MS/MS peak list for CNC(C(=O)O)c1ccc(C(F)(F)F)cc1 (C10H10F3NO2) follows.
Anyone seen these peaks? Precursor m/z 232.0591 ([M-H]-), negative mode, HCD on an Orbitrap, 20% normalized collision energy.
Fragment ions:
145.026 7
148.056 10
168.062 100
186.053 55
188.068 19
